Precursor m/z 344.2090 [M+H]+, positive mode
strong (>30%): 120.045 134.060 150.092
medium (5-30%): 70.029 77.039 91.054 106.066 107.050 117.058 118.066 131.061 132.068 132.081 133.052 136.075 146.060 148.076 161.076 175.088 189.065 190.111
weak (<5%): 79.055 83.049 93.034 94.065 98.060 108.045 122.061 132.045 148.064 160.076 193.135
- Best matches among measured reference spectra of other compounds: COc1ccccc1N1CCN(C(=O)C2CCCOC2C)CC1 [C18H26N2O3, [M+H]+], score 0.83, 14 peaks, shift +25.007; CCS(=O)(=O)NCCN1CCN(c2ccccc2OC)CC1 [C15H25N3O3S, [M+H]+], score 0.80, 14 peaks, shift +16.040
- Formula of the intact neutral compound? C18H25N5O2
- Precursor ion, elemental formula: C18H26N5O2+
- Structure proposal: COc1ccccc1N1CCN(C(=O)C(C(C)C)n2cncn2)CC1
- Record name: 1-[4-(2-methoxyphenyl)piperazin-1-yl]-3-methyl-2-(1H-1,2,4-triazol-1-yl)butan-1-one
- Which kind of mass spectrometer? Bruker timsTOF Pro 2
- Which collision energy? 60 eV
- CCS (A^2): 181.6
